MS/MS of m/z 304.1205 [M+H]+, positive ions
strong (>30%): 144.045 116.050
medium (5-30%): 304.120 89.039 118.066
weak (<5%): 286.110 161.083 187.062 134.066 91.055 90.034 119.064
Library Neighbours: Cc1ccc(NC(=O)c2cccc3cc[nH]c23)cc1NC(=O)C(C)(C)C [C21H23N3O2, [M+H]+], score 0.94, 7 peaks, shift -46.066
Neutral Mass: 303.1120
Formula: C17H13N5O
Fragments: 144.045 C9H6NO+; 118.066 C8H8N+; 116.050 C8H6N+
Groups: amide; benzene ring; indole
Smiles: N(C(=O)c1cccc2cc[nH]c12)c1cccc(-c2nnc[nH]2)c1
Name: N-[3-(4H-1,2,4-triazol-3-yl)phenyl]-1H-indole-7-carboxamide
Instrument: Bruker timsTOF Pro 2
Collision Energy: stepped 20/40/60 eV
Ccs: 179.6
